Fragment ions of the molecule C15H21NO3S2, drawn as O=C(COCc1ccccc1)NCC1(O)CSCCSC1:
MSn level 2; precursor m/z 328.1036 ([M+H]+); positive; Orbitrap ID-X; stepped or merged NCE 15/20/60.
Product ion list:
70.0648 = 6 [C4H8N+], 91.0539 = 100 [C7H7+], 99.0259 = 5 [C5H7S+], 104.9824 = 4 [C3H5S2+], 128.0702 = 15 [C6H10NO2+], 145.0137 = 39 [C6H9S2+], 151.0573 = 8, 310.0930 = 49 [C15H20NO2S2+]
